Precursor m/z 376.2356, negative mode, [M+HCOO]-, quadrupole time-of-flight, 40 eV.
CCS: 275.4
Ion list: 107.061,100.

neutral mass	331.2372
formula	C18H29N5O
fragments	107.061 C6H7N2-
smiles	Cc1ccc(NC(=O)NC2CCN(C3CCN(C)CC3)CC2)cn1
